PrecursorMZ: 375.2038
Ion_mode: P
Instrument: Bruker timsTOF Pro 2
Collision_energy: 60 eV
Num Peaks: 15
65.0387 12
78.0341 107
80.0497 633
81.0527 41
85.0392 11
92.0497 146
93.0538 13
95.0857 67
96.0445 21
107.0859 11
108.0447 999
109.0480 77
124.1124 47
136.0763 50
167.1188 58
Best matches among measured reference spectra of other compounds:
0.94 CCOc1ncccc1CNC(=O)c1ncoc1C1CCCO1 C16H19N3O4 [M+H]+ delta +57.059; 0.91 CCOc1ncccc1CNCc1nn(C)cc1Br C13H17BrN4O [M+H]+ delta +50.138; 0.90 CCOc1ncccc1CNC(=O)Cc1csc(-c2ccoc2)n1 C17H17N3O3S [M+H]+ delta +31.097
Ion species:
[M+H]+
Candidate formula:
C19H26N4O4
Fragmentation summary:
108.0447 C6H6NO+; 95.0857 C7H11+; 92.0497 C6H6N+; 80.0497 C5H6N+; 78.0341 C5H4N+
RDBE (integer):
9
Report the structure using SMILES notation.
CCOc1ncccc1CNC(=O)CN1C(=O)NC2(CCCCC2C)C1=O
